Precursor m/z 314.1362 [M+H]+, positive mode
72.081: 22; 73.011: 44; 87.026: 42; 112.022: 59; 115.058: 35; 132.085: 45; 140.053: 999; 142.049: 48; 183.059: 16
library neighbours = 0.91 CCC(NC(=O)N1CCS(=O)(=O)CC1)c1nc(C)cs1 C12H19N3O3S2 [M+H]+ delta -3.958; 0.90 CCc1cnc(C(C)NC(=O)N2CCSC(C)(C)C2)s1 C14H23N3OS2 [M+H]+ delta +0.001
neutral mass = 313.1283
formula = C14H23N3OS2
fragments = 140.053 C7H10NS+; 132.085 C6H14NS+; 112.022 C5H6NS+; 87.026 C4H7S+; 73.011 C3H5S+
smiles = CCC(NC(=O)N1CCSC(C)(C)C1)c1ncc(C)s1
name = 2,2-dimethyl-N-[1-(5-methyl-1,3-thiazol-2-yl)propyl]thiomorpholine-4-carboxamide
instrument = Bruker timsTOF Pro 2
collision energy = 40 eV
ccs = 173.8
